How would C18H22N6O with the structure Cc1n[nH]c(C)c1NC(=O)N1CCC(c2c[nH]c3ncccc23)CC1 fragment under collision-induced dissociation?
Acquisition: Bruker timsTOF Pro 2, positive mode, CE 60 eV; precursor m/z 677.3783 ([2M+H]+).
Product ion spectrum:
<mzs>85.086 119.060 121.079 138.068 168.138 178.122 202.135 339.192</mzs>
<intensities>0.06 0.08 0.09 0.33 0.06 0.08 1.00 0.05</intensities>
<annotation>"" "" "" "C6H8N3O+" "" "" "" ""</annotation>
CCS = 255.1
